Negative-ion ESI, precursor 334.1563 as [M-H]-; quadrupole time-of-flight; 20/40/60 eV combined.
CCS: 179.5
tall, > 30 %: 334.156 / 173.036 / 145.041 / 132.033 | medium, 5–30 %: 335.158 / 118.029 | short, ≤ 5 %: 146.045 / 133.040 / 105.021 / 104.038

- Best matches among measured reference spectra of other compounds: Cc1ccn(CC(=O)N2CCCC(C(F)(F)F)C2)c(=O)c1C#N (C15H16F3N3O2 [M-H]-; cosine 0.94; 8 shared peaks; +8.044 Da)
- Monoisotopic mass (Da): 335.1634
- Which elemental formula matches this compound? C20H21N3O2
- Predicted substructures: amide; nitrile; benzene ring; pyridine
- Structure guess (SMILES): Cc1ccn(CC(=O)N(C)C2CCCc3ccccc32)c(=O)c1C#N
